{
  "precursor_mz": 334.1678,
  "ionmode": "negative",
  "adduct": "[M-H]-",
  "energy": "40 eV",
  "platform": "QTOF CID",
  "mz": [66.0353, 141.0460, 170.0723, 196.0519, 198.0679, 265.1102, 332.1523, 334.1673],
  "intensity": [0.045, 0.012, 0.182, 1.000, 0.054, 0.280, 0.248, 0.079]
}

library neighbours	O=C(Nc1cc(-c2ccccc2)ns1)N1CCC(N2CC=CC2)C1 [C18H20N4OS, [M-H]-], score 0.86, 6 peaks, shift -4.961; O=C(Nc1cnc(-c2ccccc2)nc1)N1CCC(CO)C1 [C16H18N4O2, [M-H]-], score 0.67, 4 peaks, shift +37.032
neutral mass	335.1746
candidate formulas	C19H21N5O (+1.4 ppm), C11H22F5N5O (+1.9 ppm), C16H27F2NO2S (+6.0 ppm), C12H26N5O4P (+8.5 ppm); 29 CHNOPSFCl formulas within 10 ppm
formula	C19H21N5O
fragments	265.1102 C15H13N4O-, 196.0519 C11H6N3O-, 170.0723 C10H8N3-
rdbe	12
groups	tertiary amine, urea, benzene ring, pyrrolidine, pyrimidine
smiles	O=C(Nc1cnc(-c2ccccc2)nc1)N1CCC(N2CC=CC2)C1
